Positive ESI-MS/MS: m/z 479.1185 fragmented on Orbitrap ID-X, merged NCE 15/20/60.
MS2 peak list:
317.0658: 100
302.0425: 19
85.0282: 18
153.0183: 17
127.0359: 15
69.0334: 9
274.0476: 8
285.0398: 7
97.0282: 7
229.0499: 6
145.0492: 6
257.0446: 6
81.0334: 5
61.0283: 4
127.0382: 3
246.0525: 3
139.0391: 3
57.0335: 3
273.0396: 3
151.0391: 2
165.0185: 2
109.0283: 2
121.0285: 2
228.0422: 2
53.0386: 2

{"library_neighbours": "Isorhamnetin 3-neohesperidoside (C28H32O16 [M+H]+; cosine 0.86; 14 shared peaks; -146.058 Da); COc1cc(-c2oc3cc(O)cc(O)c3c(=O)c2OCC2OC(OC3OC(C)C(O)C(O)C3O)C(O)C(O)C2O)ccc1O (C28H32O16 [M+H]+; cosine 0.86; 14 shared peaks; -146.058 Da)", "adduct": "[M+H]+", "formula": "C22H22O12", "fragments": "317.0658 C16H13O7+, 302.0425 C15H10O7+, 85.0282 C4H5O2+", "class": "Flavonoids / Flavonoid glycosides", "np_class": "Shikimates and Phenylpropanoids > Flavonoids > Flavonols", "smiles": "COc1cc(-c2oc3cc(O)cc(O)c3c(=O)c2OC2OC(CO)C(O)C(O)C2O)ccc1O", "name": "isorhamnetin-3-O-glucoside", "reported_from": "Ginkgo biloba, Brassica rapa and 66 more"}
